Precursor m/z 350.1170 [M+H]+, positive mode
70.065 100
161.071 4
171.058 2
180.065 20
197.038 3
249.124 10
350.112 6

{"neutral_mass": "349.1096", "formula": "C16H19N3O4S", "fragments": "249.124 C13H17N2O3+, 180.065 C9H10NO3+, 70.065 C4H8N+", "smiles": "COc1cc(NC(=O)N2CCC(Oc3nccs3)C2)cc(OC)c1", "instrument": "Orbitrap ID-X", "collision_energy": "NCE 30"}
